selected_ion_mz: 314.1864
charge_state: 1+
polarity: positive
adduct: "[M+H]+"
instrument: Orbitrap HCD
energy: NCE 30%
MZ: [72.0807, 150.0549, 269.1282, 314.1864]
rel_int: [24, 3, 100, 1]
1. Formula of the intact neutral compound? C18H23N3O2
2. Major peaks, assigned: 269.1282 C16H17N2O2+; 72.0807 C4H10N+
3. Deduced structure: Cc1cccc(CNC(=O)c2ccc(=O)n(CCN(C)C)c2)c1
4. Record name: 1-[2-(DIMETHYLAMINO)ETHYL]-N-[(3-METHYLPHENYL)METHYL]-6-OXO-1,6-DIHYDROPYRIDINE-3-CARBOXAMIDE
